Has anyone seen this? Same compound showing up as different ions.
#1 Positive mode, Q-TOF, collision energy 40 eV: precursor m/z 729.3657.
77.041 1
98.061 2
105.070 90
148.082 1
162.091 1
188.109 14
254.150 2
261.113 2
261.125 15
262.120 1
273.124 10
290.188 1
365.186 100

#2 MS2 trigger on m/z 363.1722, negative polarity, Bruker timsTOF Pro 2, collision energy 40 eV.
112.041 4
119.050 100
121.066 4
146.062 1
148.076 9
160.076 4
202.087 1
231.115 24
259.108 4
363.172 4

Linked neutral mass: 364.1792 from 729.3657 as [2M+H]+, 364.1795 from 363.1722 as [M-H]-
FORMULA	C22H24N2O3
FRAGMENTS	from the [M-H]- precursor, 231.115 C13H15N2O2-, 160.076 C10H10NO-, 148.076 C9H10NO-, 121.066 C8H9O-, 119.050 C8H7O-
SMILES	Cc1ccc(CN2C(=O)CCC2C(=O)N2CCc3cc(O)ccc3C2)cc1
